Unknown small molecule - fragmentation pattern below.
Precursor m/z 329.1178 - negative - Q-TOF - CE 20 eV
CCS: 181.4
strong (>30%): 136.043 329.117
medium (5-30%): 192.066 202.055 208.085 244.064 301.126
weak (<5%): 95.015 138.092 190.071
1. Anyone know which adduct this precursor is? [M-H]-
2. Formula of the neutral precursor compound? C14H22N2O5S
3. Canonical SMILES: CCC1(O)CN(C(=O)c2ccc(S(=O)(=O)NC(C)(C)C)o2)C1
